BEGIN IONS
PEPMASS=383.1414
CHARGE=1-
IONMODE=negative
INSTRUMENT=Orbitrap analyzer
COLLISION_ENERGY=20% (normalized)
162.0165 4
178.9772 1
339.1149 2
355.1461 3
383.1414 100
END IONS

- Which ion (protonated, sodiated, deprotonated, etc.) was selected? [M-H]-
- Candidate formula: C21H21FN2O4
- Assign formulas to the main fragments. 355.1461 C20H20FN2O3-
- Which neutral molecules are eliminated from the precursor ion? CO (carbon monoxide) to 355.1461
- Report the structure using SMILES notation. CC1Oc2c(cccc2C(=O)NC2(c3ccc(F)cc3)CCOCC2)NC1=O
